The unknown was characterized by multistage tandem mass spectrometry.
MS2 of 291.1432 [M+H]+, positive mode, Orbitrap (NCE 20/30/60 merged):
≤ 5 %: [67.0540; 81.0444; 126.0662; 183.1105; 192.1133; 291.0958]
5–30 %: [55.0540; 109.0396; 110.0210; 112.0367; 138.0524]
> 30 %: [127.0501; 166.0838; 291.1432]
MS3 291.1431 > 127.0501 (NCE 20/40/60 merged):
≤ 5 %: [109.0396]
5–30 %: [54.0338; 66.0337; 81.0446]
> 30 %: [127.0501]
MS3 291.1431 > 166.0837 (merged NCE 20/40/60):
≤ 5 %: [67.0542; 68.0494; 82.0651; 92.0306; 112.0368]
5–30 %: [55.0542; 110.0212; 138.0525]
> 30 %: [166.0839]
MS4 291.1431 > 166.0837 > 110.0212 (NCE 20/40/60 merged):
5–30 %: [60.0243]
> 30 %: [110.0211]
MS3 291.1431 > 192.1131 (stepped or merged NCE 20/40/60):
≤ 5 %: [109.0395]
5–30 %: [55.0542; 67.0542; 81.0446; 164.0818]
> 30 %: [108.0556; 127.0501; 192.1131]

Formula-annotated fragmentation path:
C12H18F3N4O+ -(C5H7N3O)-> C7H11F3N+ -(C4H8)-> C3H3F3N+
C12H18F3N4O+ -(C2H4F3N)-> C10H14N3O+
FORMULA: C12H17F3N4O
SMILES: C1CN(CC(F)(F)F)CCC1NC(=O)c1cnc(C)[nH]1
NAME: 2-methyl-N-[1-(2,2,2-trifluoroethyl)piperidin-4-yl]-1H-imidazole-4-carboxamide
